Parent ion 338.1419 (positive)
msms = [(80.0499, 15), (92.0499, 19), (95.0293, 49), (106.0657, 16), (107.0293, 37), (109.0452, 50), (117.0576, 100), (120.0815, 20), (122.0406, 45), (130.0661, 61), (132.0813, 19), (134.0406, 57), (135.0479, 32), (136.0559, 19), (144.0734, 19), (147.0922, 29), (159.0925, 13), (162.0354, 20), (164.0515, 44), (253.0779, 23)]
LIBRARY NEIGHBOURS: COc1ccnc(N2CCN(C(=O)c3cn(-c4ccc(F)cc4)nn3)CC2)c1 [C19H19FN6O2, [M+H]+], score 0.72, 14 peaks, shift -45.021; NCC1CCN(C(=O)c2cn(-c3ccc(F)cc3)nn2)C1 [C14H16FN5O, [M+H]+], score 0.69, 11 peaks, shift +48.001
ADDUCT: [M+H]+
NEUTRAL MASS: 337.1339
CANDIDATE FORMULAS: C18H16FN5O (+2.2 ppm), C19H25Cl2N (-5.3 ppm), C13H19N7O2S (+7.5 ppm); 50 CHNOPSFCl formulas within 10 ppm
FORMULA: C18H16FN5O
FRAGMENTS: 147.0922 C9H11N2+, 109.0452 C7H6F+, 95.0293 C6H4F+
SMILES: c1ccnc(C2CCCN2C(=O)c2cn(-c3ccc(F)cc3)nn2)c1
INSTRUMENT: Bruker timsTOF Pro 2
COLLISION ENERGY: 60 eV
CCS: 181.2
